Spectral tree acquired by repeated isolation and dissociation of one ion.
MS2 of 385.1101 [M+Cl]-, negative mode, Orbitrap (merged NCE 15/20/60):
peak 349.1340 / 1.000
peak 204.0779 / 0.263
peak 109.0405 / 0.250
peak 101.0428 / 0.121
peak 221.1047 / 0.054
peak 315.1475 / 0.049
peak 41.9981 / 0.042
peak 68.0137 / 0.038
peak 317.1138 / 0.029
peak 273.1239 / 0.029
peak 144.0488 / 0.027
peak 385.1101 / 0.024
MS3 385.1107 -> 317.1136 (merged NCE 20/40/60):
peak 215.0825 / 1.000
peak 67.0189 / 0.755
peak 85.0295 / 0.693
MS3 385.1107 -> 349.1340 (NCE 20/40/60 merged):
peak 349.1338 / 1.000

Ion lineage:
C16H22ClN4O3S- -(ClH)-> C16H21N4O3S-
Formula	C16H22N4O3S
Smiles	Cc1nc(C(=O)N2CCC(NC(=O)C3CCCSC3)C2)cc(=O)[nH]1
